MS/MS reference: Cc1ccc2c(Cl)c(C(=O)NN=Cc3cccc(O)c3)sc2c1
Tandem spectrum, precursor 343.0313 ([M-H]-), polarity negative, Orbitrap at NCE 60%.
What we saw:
41.9980 Th / 22 CNO-; 118.0291 Th / 100 C7H4NO-; 133.0287 Th / 5; 180.9874 Th / 83
